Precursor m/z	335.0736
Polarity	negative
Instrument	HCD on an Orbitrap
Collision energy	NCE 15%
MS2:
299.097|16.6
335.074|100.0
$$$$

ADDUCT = [M+Cl]-
FORMULA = C17H17ClN2O
PRECURSOR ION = C17H17Cl2N2O-
FRAGMENTS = 299.097 C17H16ClN2O-
NEUTRAL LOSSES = ClH (hydrogen chloride) to 299.097
SMILES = O=C(Nc1ccc(Cl)cc1)NC1CCCc2ccccc21
